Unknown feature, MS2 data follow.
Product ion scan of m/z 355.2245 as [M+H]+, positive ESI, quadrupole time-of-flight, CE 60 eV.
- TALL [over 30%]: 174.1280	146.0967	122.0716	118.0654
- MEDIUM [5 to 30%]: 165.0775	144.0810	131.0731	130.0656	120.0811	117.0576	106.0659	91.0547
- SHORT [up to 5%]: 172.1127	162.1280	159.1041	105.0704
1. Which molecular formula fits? C19H26N6O
2. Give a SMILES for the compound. c12ncnn1CCCC2NC(=O)NCc1ccccc1N1CCCCC1
